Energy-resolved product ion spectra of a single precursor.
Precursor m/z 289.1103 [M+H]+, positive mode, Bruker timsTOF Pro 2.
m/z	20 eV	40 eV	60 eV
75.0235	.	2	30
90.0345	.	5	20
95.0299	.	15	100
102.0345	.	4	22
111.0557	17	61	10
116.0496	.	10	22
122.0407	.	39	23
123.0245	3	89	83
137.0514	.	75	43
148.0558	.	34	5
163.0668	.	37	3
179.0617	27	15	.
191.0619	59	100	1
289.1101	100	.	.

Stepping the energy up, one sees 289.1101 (C14H14FN4O2+) lose its lead to 95.0299 (C6H4F+).
Q: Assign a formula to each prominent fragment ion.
191.0619 C10H8FN2O+; 179.0617 C9H8FN2O+; 163.0668 C9H8FN2+; 137.0514 C7H6FN2+; 111.0557 C5H7N2O+; 95.0299 C6H4F+; 75.0235 C6H3+
Based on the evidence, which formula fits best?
C14H13FN4O2
Which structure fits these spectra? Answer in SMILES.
Cc1noc(CCCc2nnc(-c3ccccc3F)o2)n1
